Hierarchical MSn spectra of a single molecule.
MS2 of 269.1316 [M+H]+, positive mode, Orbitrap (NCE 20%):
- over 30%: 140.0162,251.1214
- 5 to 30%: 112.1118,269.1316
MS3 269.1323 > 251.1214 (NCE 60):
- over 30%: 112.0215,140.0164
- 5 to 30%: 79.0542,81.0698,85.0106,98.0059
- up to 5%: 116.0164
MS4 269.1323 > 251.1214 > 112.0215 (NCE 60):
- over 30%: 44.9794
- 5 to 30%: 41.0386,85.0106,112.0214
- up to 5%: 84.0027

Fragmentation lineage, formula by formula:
C13H21N2O2S+ -(H2O)-> C13H19N2OS+ -(C8H13NO)-> C5H6NS+
{"formula": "C13H20N2O2S", "smiles": "CN(CC1(O)CCCC1)C(=O)CCc1cscn1"}
